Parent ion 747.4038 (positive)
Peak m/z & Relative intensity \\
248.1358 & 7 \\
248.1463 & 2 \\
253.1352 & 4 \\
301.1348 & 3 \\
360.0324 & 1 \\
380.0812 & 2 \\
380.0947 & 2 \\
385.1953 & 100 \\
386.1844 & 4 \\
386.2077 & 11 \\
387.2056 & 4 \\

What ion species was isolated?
[2M+Na]+
Molecular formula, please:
C17H26N6O3
MS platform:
Bruker timsTOF Pro 2
Collision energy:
40 eV
Collision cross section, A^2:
272.0
